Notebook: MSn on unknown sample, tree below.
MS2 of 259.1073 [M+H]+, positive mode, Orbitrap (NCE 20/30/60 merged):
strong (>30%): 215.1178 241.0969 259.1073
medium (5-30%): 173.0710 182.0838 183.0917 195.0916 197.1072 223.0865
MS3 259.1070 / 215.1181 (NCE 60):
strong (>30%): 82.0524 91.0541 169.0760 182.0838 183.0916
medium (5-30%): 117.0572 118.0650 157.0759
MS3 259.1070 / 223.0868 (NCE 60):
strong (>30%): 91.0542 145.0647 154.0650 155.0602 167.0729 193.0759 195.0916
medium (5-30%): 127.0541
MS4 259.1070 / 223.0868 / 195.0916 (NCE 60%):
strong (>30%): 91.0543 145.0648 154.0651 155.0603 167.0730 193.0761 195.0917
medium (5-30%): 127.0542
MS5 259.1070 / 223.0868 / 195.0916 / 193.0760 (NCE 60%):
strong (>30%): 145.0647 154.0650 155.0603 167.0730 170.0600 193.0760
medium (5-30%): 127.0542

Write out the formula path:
C14H15N2O3+, minus CO2 gives C13H15N2O+
C14H15N2O3+, minus H4O2 gives C14H11N2O+, minus CO gives C13H11N2+, minus H2 gives C13H9N2+
Composition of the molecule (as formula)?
C14H14N2O3
SMILES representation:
O=C(O)C1CCOC1c1nccn1-c1ccccc1
